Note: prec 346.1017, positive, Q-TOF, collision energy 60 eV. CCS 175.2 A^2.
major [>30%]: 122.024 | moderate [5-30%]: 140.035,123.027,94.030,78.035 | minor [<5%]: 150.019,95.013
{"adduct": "[M+H]+", "formula": "C14H14F3N3O4", "smiles": "O=C(O)c1ccc(C(=O)N2CCCC2C(=O)NCC(F)(F)F)nc1"}
